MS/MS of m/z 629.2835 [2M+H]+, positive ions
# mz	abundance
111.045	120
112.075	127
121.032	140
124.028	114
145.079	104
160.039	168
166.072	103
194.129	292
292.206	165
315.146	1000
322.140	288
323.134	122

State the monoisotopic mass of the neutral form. 314.1379. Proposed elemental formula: C16H18N4O3. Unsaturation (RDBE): 10. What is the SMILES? Cc1noc(C23CCCC2CN(C(=O)c2ccc(O)nc2)C3)n1. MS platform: Bruker timsTOF Pro 2. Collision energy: 20/40/60 eV combined. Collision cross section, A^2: 240.8.
